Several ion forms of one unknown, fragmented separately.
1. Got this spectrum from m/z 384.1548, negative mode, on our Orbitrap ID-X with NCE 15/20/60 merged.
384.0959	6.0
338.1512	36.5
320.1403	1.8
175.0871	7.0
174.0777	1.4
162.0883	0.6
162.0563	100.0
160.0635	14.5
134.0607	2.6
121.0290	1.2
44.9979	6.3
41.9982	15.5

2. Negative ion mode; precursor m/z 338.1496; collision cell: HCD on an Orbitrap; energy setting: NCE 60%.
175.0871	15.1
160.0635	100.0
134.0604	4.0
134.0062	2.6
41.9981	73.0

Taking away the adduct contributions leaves 339.1566 from 384.1548 as [M+HCOO]-; 339.1569 from 338.1496 as [M-H]-.
FORMULA: C19H21N3O3
FRAGMENTS: from the [M+HCOO]- precursor, 338.1512 C19H20N3O3-, 175.0871 C10H11N2O-, 160.0635 C9H8N2O-, 41.9982 CNO-
SMILES: CN1C(=O)CCc2cc(NC(=O)NCC(O)c3ccccc3)ccc21
